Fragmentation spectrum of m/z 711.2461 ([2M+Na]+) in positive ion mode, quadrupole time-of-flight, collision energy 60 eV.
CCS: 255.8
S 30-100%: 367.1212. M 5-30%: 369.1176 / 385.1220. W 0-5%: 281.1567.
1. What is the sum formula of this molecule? C19H21ClN2O2
